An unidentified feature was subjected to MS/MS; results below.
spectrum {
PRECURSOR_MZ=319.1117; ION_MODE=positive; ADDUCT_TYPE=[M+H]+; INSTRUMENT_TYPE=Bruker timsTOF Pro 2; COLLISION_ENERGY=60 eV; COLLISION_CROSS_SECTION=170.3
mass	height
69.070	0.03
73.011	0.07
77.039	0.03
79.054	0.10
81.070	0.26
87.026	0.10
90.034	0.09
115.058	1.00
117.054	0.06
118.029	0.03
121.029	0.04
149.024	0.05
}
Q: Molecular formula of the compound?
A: C16H18N2O3S
Q: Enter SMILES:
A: n1nc(C)oc1-c1cccc(C(=O)OCC2CCSCC2)c1
Q: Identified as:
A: (thian-4-yl)methyl 3-(5-methyl-1,3,4-oxadiazol-2-yl)benzoate
